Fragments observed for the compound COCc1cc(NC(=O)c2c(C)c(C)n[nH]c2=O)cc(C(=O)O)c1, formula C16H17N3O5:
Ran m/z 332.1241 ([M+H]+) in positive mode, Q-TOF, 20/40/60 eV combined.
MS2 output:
big peaks: 300.0982 / 151.0499 / 164.0702 / 282.0889 | mid-size peaks: 150.0554 / 123.0565 / 314.1145 / 254.0913
Ion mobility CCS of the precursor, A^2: 174.4
